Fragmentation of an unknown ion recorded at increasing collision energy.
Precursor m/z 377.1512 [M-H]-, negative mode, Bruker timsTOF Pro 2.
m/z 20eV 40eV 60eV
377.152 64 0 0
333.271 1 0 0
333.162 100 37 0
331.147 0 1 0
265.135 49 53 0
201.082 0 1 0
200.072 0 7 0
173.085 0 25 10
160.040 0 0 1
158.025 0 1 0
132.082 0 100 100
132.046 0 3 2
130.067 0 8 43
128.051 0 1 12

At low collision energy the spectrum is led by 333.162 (C21H21N2O2-); at high energy, 132.082 (C9H10N-) takes over.
- Top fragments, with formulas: 333.162 C21H21N2O2-, 265.135 C17H17N2O-, 173.085 C11H11NO-, 132.082 C9H10N-, 130.067 C9H8N-, 128.051 C9H6N-
- Anyone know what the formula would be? C22H22N2O4
- Structure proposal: O=C(Cc1ccc(NC(=O)C2(C(=O)O)CC2)cc1)N1CCCc2ccccc21
